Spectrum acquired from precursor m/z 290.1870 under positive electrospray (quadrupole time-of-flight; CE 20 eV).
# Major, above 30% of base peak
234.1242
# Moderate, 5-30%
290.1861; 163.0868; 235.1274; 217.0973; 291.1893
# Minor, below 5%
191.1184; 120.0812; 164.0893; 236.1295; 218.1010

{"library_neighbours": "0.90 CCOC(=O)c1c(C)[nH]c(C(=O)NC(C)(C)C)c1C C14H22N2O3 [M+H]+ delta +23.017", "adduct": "[M+H]+", "candidate_formulas": "C13H24FN3O3 (-1.5 ppm), C16H23N3O2 (+2.4 ppm), C14H28NO3P (-3.3 ppm), C15H28ClNO2 (-3.9 ppm), C13H27N3O2S (-9.2 ppm); 9 CHNOPSFCl formulas within 10 ppm", "formula": "C16H23N3O2", "smiles": "CN1CCC(Nc2ccc(C(=O)NC(C)(C)C)cc2)C1=O", "name": "N-tert-butyl-4-[(1-methyl-2-oxopyrrolidin-3-yl)amino]benzamide"}
